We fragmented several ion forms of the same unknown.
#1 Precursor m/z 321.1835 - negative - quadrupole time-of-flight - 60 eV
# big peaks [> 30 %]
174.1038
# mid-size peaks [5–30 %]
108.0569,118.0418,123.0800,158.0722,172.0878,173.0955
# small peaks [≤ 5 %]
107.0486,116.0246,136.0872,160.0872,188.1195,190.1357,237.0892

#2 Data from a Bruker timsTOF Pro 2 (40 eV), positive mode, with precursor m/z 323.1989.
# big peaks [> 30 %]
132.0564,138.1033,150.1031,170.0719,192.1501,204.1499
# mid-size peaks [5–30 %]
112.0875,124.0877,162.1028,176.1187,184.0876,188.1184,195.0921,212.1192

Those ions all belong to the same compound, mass 322.1908 from 321.1835 as [M-H]-; 322.1916 from 323.1989 as [M+H]+.
formula: C18H22N6
fragments: from the [M+H]+ precursor, 192.1501 C11H18N3+, 170.0719 C10H8N3+, 150.1031 C8H12N3+, 138.1033 C7H12N3+, 132.0564 C7H6N3+
smiles: CC(C)c1n[nH]c(C2CN(c3ncccc3C#N)CC2C2CC2)n1
